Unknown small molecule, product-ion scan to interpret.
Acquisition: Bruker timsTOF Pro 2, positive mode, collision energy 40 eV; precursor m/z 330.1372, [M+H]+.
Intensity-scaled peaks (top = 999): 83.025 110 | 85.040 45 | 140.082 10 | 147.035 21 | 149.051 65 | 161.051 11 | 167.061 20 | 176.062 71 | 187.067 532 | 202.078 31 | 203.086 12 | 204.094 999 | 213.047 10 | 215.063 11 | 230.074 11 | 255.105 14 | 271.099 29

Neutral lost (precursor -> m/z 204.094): C5H6N2O2. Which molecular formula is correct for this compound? C16H16FN5O2. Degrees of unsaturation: 11. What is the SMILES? CC(=O)NC1(c2nc(C)no2)CCN(c2ccc(C#N)cc2F)C1.
